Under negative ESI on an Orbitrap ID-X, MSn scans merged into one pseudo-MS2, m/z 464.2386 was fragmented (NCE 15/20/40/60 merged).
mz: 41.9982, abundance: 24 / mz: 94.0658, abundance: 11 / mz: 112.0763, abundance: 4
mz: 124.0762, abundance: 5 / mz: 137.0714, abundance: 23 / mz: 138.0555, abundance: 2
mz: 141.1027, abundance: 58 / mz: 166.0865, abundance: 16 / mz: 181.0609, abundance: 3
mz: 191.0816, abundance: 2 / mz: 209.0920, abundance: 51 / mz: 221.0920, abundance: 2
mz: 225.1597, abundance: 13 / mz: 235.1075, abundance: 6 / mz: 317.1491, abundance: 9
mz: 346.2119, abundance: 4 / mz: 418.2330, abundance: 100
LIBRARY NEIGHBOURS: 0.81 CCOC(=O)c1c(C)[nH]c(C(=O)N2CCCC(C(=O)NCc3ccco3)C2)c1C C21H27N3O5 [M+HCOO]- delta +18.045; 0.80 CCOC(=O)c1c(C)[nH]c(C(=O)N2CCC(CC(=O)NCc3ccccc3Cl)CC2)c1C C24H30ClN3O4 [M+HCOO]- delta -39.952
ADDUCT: [M+HCOO]-
FORMULA: C22H33N3O5
FRAGMENTS: 418.2330 C22H32N3O5-, 209.0920 C10H13N2O3-, 141.1027 C7H13N2O-, 137.0714 C7H9N2O-, 41.9982 CNO-
SMILES: CCOC(=O)c1c(C)[nH]c(C(=O)N2CCC(CC(=O)NCC3CCCO3)CC2)c1C
